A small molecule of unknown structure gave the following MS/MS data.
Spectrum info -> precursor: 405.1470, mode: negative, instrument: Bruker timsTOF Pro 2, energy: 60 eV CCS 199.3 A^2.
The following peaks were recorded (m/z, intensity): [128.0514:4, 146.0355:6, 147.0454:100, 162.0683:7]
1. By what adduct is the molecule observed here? [M-H]-
2. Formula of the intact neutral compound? C23H22N2O5
3. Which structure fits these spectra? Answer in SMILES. COc1cc2c(cc1OC)C(CC(=O)O)N(C(=O)c1cccc3cccnc13)CC2
